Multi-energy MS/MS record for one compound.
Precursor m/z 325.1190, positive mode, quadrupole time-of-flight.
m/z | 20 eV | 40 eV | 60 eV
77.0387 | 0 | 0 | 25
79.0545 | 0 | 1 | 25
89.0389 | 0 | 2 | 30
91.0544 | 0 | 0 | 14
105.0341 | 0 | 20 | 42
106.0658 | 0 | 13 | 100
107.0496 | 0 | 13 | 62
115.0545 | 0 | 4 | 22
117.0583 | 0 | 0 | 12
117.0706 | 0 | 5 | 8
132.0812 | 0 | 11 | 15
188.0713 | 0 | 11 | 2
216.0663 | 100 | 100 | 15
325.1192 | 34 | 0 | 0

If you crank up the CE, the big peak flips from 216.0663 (C12H10NO3+) to 106.0658 (C7H8N+).
ADDUCT	[M+H]+
FRAGMENTS	216.0663 C12H10NO3+; 188.0713 C11H10NO2+; 132.0812 C9H10N+; 117.0583 C8H7N+; 107.0496 C7H7O+; 106.0658 C7H8N+; 105.0341 C7H5O+; 91.0544 C7H7+
FORMULA	C18H16N2O4
SMILES	O=C(Nc1ccccc1O)c1ccc(CN2C(=O)CCC2=O)cc1
